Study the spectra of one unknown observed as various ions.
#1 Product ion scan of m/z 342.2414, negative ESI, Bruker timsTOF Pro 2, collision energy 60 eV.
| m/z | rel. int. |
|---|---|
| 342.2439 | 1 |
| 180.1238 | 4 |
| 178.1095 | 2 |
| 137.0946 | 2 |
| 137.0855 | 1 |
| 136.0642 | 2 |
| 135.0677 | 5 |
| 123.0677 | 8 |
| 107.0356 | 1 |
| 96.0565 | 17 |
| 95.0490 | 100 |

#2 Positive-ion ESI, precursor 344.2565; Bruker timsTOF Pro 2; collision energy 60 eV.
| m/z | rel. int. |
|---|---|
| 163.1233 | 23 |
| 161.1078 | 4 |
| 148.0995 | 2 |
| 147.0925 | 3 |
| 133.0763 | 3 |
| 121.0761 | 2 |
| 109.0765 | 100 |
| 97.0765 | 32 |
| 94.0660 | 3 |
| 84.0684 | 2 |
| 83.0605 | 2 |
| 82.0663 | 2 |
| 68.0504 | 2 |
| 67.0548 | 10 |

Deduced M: 343.2487 from 342.2414 as [M-H]-; 343.2492 from 344.2565 as [M+H]+.
1. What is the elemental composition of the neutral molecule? C18H29N7
2. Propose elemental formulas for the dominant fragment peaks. from the [M+H]+ precursor, 163.1233 C10H15N2+, 161.1078 C10H13N2+, 109.0765 C6H9N2+, 97.0765 C5H9N2+, 67.0548 C5H7+
3. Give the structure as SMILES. Cc1nc(CN2CCN(Cc3cn(C)nc3C3CCCC3)CC2)n[nH]1
